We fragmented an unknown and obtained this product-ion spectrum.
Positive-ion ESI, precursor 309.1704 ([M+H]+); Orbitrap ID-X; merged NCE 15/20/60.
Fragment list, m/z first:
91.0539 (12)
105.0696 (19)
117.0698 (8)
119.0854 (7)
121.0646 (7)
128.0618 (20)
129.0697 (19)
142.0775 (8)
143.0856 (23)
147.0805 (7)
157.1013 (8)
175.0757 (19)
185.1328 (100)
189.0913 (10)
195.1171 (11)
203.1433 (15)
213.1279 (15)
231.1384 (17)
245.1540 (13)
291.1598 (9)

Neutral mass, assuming [M+H]+: 309.1704 - 1.0073 = 308.1631 Da.
Tolerance 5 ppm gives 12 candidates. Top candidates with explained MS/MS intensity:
C18H28S2 -0.4 ppm, 64%
C8H18F2N10O -0.6 ppm, 79%
C18H20N4O -1.9 ppm, 83%
C17H24O5 +2.4 ppm, 92%
C11H17FN10 +3.1 ppm, 68%
m/z 175.0757: C11H11O2+ (C17H24O5); unassigned (C18H20N4O).
Fragment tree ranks C17H24O5 first (+2.4 ppm, RDBE 6).
How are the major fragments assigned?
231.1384 C15H19O2+, loss of C2H6O3
213.1279 C15H17O+, loss of C2H8O4
203.1433 C14H19O+, loss of C3H6O4
185.1328 C14H17+, loss of C3H8O5
175.0757 C11H11O2+, loss of C6H14O3
143.0856 C11H11+, loss of C6H14O5
129.0697 C10H9+, loss of C7H16O5
128.0618 C10H8+, loss of C7H17O5
105.0696 C8H9+, loss of C9H16O5
The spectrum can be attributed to Inulicin, C17H24O5, C=C1C(=O)OC2CC(C)=C(C(C)CCCOC(C)=O)C(O)C12.
NP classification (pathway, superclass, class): Terpenoids > Sesquiterpenoids > Germacrane sesquiterpenoids
Organism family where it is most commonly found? Asteraceae
